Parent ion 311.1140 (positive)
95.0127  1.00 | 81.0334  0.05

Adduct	[M+H]+
Neutral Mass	310.1066
Formula	C16H14N4O3
Precursor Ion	C16H15N4O3+
Smiles	COCc1nc2ccccc2n1Cc1noc(-c2ccco2)n1
Instrument	Orbitrap ID-X
Collision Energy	NCE 60
